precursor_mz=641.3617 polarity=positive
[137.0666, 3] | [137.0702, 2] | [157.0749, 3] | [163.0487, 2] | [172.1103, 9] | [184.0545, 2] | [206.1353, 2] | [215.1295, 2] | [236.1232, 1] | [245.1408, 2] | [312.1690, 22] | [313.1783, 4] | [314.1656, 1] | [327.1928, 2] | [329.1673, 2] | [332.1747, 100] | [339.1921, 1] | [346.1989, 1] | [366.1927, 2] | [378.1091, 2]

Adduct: [2M+Na]+
Formula: C16H24FN3O2
Fragments: 332.1747 C16H24FN3NaO2+, 157.0749 C5H11FN2NaO+
Smiles: Cc1cccc(C(C)CNC(=O)NC(C)C(=O)NCCF)c1
Instrument: Bruker timsTOF Pro 2
Collision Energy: 60 eV
Ccs: 252.4
